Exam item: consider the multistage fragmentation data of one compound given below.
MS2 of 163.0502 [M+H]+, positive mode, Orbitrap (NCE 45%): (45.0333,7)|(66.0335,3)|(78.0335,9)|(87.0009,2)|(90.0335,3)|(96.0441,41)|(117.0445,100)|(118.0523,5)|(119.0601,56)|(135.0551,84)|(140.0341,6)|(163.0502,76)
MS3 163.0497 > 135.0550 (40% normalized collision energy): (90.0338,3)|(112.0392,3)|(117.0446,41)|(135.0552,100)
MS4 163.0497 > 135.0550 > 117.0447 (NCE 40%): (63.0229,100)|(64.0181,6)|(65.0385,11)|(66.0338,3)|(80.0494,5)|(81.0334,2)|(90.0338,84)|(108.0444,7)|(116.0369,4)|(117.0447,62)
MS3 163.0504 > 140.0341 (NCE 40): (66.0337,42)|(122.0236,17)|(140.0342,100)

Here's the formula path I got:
C8H7N2O2+ -(CO)-> C7H7N2O+ -(H2O)-> C7H5N2+
1. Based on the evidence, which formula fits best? C8H6N2O2
2. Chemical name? Imidazo[1,2-a]pyridine-7-carboxylic acid
3. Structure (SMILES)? O=C(O)c1ccn2ccnc2c1
